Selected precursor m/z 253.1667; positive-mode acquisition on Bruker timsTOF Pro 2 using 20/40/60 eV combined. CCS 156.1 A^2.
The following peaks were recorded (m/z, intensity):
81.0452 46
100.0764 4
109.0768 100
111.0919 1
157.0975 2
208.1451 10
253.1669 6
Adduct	[M+H]+
Neutral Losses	CH3NO (formamide (or NH3 + CO)) to 208.1451
Formula	C12H20N4O2
Groups	amide; methoxy; tertiary amine; pyrrolidine; pyrazole
Smiles	CCn1nccc1CN1CC(OC)CC1C(N)=O
Name	(2S,4S)-1-[(1-ethyl-1H-pyrazol-5-yl)methyl]-4-methoxypyrrolidine-2-carboxamide
